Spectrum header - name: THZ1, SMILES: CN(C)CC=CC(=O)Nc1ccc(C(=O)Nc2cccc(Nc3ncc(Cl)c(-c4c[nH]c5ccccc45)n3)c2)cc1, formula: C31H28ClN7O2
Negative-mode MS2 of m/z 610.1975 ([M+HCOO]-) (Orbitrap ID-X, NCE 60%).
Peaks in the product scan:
intense | 251.0929
moderate | 132.0562,360.0645,453.1227
faint | 141.0451,158.0355,333.0774
